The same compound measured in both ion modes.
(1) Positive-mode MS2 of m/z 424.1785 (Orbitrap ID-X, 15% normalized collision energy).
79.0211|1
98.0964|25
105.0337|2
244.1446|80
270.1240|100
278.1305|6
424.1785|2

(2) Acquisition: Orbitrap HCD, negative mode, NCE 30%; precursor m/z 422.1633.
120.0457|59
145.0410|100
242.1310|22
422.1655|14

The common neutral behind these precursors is 423.1712 from 424.1785 as [M+H]+; 423.1706 from 422.1633 as [M-H]-.
- Write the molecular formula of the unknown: C22H22FN5O3
- Which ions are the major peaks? from the [M+H]+ precursor, 278.1305 C14H17FN3O2+; 270.1240 C15H16N3O2+; 244.1446 C14H18N3O+; 98.0964 C6H12N+
- Structure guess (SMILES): NC(=O)c1cc(NC(=O)N2CCCCCC2c2noc(-c3ccccc3)n2)ccc1F
